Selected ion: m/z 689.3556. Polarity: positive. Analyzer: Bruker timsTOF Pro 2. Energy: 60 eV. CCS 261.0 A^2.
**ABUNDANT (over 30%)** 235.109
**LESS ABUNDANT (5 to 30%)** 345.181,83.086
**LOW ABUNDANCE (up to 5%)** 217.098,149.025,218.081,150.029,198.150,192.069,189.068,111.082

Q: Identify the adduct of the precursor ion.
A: [2M+H]+
Q: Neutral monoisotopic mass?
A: 344.1736
Q: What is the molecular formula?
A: C19H24N2O4
Q: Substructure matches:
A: carboxylic acid, amide, benzene ring, pyrrolidine
Q: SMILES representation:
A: O=C(O)c1cccc(C(=O)NC2CCN(C(=O)C3CCCCC3)C2)c1
